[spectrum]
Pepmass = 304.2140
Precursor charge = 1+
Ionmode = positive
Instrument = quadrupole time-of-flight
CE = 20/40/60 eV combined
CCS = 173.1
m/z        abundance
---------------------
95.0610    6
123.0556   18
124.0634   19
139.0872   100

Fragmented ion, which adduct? [M+H]+
Anyone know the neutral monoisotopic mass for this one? 303.2059
Best-matching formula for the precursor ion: C16H26N5O+
Give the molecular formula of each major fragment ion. 139.0872 C7H11N2O+, 123.0556 C6H7N2O+, 95.0610 C5H7N2+
What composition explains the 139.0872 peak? C7H11N2O+
Single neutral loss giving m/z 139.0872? C9H15N3
Write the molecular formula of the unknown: C16H25N5O
Determine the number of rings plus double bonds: 7
Which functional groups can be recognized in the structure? methoxy; tertiary amine; piperidine; pyrazole
In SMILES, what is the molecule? COc1c(CN2CCCC(n3cc(C)cn3)C2)c(C)nn1C
